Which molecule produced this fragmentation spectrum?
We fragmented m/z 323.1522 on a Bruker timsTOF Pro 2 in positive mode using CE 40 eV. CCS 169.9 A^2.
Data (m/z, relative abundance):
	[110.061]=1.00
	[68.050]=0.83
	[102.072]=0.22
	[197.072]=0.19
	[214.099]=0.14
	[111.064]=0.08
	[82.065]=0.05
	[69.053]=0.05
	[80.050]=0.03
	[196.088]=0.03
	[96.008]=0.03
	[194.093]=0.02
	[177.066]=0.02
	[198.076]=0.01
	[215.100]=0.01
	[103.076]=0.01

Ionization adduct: [M+H]+
What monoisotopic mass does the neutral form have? 322.1441
Elemental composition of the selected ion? C15H20FN4O3+
Give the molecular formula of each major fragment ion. 214.099 C9H13FN3O2+, 197.072 C9H10FN2O2+, 102.072 C5H9FN+, 82.065 C5H8N+, 68.050 C4H6N+
Suggest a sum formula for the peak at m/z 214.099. C9H13FN3O2+
Which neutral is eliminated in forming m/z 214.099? C6H7NO
Best-fit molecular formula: C15H19FN4O3
Rings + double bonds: 8
functional_groups: amide; tertiary amine; pyrrolidine
Any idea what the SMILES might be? Cc1noc(C)c1CN1CC(F)CC1CNC(=O)c1ccon1
